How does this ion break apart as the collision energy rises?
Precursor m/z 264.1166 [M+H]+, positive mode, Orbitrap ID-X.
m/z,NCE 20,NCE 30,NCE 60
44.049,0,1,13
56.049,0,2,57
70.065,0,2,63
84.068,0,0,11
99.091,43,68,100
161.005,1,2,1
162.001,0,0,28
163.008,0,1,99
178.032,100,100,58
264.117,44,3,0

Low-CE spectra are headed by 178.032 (C9H8NOS+); high-CE spectra are headed by 99.091 (C5H11N2+).
1. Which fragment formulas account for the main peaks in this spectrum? 178.032 C9H8NOS+, 163.008 C8H5NOS+, 162.001 C8H4NOS+, 99.091 C5H11N2+, 84.068 C4H8N2+, 70.065 C4H8N+, 56.049 C3H6N+, 44.049 C2H6N+
2. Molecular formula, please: C13H17N3OS
3. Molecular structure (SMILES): COc1ccc2nc(CN3CCNCC3)sc2c1
